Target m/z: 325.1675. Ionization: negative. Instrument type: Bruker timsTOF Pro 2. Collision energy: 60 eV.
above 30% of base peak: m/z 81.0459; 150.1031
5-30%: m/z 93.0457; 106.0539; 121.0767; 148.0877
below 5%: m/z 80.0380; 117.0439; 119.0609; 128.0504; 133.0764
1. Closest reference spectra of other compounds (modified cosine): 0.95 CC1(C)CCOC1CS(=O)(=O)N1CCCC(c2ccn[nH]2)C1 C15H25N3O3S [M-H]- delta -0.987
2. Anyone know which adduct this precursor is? [M-H]-
3. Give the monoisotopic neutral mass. 326.1743
4. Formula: C18H22N4O2
5. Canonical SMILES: N1(C(=O)CNC(=O)c2ccccc2C)CCCC(c2ccn[nH]2)C1
